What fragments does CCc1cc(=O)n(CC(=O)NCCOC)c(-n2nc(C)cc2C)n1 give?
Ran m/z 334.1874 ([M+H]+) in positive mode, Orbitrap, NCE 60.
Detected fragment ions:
|mz|height|
|:-:|:-:|
|44.049|0.06|
|45.033|0.31|
|56.049|0.31|
|58.065|0.06|
|59.049|0.04|
|69.008|0.04|
|74.060|0.07|
|97.076|1.00|
|109.076|0.75|
|123.055|0.66|
|137.083|0.08|
|139.098|0.08|
|146.071|0.04|
|151.098|0.03|
|165.114|0.41|
|191.130|0.04|
|201.113|0.03|
|219.125|0.71|
|231.125|0.09|
